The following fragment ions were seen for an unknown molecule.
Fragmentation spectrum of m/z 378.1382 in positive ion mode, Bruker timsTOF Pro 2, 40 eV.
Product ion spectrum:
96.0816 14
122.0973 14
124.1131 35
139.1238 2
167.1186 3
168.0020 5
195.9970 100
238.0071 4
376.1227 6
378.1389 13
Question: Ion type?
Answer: [M+H]+
Question: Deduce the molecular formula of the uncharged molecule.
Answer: C19H21ClFN3O2
Question: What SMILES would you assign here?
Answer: Cc1onc(-c2c(F)cccc2Cl)c1C(=O)NC1CCN2CCCCC12
Question: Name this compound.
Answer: 3-(2-chloro-6-fluorophenyl)-5-methyl-N-(octahydroindolizin-1-yl)-1,2-oxazole-4-carboxamide
